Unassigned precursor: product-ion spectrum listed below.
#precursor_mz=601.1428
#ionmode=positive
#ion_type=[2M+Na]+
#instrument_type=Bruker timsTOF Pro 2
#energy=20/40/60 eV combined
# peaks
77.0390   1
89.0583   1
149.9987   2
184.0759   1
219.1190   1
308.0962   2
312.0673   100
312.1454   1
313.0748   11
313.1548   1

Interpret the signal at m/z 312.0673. C15H15NNaO3S+
Which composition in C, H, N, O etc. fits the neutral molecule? C15H15NO3S
Candidate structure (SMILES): CC(C(=O)O)C(NC(=O)c1cccs1)c1ccccc1
Identified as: 2-methyl-3-phenyl-3-[(thiophen-2-yl)formamido]propanoic acid
